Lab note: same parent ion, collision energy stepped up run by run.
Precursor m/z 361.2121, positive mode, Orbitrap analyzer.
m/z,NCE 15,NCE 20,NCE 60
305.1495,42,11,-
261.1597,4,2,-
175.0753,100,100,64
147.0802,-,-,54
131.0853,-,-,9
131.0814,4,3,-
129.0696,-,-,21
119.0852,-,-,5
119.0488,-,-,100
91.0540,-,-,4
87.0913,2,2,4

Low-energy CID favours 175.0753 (C11H11O2+), whereas high-energy CID favours 119.0488 (C8H7O+).
{"adduct": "[M+H]+", "fragments": "305.1495 C16H21N2O4+; 175.0753 C11H11O2+; 147.0802 C10H11O+; 129.0696 C10H9+; 119.0488 C8H7O+", "formula": "C20H28N2O4", "smiles": "C(=O)(OC(C)(C)C)N1CCN(C(=O)CCC(=O)c2ccc(C)cc2)CC1"}
